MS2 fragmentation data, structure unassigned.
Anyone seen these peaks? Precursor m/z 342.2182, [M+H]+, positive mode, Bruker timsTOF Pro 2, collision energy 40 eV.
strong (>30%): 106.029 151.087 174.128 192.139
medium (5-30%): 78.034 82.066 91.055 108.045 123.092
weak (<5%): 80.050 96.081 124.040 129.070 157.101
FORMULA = C20H27N3O2
SMILES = CN(C)C(=O)c1ccc(CN2CCCC(CO)(c3ccccc3)C2)[nH]1
